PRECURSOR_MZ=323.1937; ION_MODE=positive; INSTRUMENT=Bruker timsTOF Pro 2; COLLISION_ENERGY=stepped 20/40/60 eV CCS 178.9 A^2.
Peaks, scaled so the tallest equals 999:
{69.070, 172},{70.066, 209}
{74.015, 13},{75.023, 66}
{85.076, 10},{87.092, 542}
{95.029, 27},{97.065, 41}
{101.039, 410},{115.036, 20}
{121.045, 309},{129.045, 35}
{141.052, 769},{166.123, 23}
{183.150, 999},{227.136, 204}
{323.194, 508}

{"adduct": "[M+H]+", "formula": "C18H24F2N2O", "smiles": "CC(NC1CCN(C(=O)C2CCCC2)C1)c1cc(F)cc(F)c1"}
